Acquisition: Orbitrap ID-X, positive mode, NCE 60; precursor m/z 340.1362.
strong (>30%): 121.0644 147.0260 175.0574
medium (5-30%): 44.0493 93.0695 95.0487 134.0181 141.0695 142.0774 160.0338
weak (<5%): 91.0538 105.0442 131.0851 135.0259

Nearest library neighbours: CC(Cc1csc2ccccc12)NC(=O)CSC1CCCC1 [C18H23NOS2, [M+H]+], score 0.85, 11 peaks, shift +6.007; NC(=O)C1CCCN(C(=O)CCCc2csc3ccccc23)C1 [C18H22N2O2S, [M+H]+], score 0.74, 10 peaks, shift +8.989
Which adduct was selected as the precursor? [M+H]+
Which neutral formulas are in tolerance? C10H19F2N7O2S (+0.1 ppm), C20H21NO2S (-1.1 ppm), C17H19F2NO4 (+2.1 ppm), C17H22FNO3S (-4.5 ppm); 24 CHNOPSFCl formulas within 5 ppm
Formula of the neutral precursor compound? C20H21NO2S
Any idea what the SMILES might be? CC(Cc1csc2ccccc12)NC(=O)C(C)Oc1ccccc1
Name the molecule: N-[1-(1-benzothiophen-3-yl)propan-2-yl]-2-phenoxypropanamide
